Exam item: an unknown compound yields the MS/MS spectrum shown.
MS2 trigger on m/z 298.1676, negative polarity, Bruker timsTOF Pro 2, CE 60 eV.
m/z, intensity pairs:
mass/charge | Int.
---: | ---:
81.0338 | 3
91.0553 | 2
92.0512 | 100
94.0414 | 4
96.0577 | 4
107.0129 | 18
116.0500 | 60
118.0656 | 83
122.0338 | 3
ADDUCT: [M-H]-
FORMULA: C16H21N5O
SMILES: c1cc(NC(=O)N2CCC(Cc3cccnc3)CC2)n(C)n1
